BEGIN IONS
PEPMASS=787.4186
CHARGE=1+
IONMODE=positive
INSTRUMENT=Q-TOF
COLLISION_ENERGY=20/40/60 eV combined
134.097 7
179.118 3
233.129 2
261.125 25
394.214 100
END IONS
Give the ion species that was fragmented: [2M+H]+. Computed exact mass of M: 393.2052. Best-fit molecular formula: C23H27N3O3. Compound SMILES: CCc1ccccc1N1CC(C(=O)Nc2ccc(CC(=O)N(C)C)cc2)CC1=O. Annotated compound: N-{4-[(dimethylcarbamoyl)methyl]phenyl}-1-(2-ethylphenyl)-5-oxopyrrolidine-3-carboxamide.
